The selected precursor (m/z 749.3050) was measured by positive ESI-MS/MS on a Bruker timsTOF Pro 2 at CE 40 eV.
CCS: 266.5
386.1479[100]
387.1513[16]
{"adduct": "[2M+Na]+", "neutral_mass": "363.1583", "formula": "C21H21N3O3", "fragments": "386.1479 C21H21N3NaO3+"}
